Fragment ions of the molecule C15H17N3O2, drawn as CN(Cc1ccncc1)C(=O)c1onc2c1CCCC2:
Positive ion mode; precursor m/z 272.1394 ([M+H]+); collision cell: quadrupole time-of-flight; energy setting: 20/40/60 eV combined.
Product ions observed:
272.140=1.00 C15H18N3O2+; 93.058=0.36 C6H7N+; 80.050=0.20 C5H6N+; 121.076=0.16 C7H9N2+; 107.061=0.10 C6H7N2+; 92.050=0.09 C6H6N+; 244.144=0.05 C14H18N3O+; 123.092=0.03 C7H11N2+; 79.042=0.03 C5H5N+; 229.125=0.03; 122.060=0.03 C7H8NO+; 230.093=0.02 C12H12N3O2+; 124.076=0.02 C7H10NO+
CCS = 171.4
